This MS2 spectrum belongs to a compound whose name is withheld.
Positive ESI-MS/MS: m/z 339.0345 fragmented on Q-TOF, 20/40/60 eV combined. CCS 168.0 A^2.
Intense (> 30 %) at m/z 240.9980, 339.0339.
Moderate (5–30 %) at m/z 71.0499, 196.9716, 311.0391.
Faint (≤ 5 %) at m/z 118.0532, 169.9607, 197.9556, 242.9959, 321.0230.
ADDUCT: [M+H]+
NEUTRAL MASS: 338.0266
PRECURSOR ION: C14H16BrN2O3+
FRAGMENTS: 321.0230 C14H14BrN2O2+; 311.0391 C13H16BrN2O2+; 240.9980 C9H10BrN2O+; 196.9716 C7H6BrN2+; 71.0499 C4H7O+
FORMULA: C14H15BrN2O3
RDBE: 8
SMILES: O=C(Nc1cc(Br)ccc1C1=NCCO1)C1CCCO1
